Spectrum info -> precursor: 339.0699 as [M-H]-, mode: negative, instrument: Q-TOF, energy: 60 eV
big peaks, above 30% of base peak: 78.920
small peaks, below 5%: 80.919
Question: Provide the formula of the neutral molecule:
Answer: C15H21BrN2O2
Question: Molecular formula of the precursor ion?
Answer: C15H20BrN2O2-
Question: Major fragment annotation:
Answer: 78.920 Br-
Question: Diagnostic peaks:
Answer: 78.920 = bromide
Question: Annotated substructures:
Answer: amide; alcohol; pyridine; aryl bromide
Question: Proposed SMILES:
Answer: CC(CO)(NC(=O)c1ccncc1Br)C1CCCCC1
Question: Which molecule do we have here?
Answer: 3-bromo-N-(2-cyclohexyl-1-hydroxypropan-2-yl)pyridine-4-carboxamide
